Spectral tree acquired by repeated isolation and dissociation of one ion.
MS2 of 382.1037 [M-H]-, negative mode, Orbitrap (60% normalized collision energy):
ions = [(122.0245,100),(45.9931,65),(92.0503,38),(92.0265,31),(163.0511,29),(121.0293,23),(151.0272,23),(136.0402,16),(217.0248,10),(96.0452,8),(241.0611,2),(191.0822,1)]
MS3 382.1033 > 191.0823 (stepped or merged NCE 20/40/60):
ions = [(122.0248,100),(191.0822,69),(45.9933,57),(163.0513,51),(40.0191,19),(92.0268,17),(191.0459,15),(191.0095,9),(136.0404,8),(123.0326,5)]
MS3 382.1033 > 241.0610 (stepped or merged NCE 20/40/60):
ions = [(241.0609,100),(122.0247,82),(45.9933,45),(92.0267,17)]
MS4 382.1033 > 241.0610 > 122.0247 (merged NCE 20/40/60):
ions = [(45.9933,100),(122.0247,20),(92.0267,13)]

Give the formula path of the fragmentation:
C19H16N3O6- -(C9H5NO4)-> C10H11N2O2-
C19H16N3O6- -(C6H7NO3)-> C13H9N2O3- -(C7H5NO)-> C6H4NO2-
1. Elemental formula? C19H17N3O6
2. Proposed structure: O=C(O)c1ccccc1NC(=O)C1CCCN1C(=O)c1ccc([N+](=O)[O-])cc1
